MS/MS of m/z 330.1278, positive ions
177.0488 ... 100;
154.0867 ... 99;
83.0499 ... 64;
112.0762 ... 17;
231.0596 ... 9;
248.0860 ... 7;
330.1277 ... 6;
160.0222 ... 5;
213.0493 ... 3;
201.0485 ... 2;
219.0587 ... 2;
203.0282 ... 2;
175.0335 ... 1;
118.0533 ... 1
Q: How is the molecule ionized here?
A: [M+H]+
Q: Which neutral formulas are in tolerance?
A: C13H22ClF2NO4 (-0.1 ppm), C17H19N3O2S (+2.2 ppm), C14H18ClF2N5 (-4.1 ppm), C19H17F2NO2 (-6.7 ppm); 54 CHNOPSFCl formulas within 10 ppm
Q: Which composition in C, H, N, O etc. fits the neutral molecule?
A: C17H19N3O2S
Q: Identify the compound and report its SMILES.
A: CC1CC1C(=O)NCCC(=O)Nc1cccc(-c2nccs2)c1
Q: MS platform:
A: Bruker timsTOF Pro 2
Q: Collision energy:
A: stepped 20/40/60 eV
Q: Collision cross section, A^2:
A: 173.1
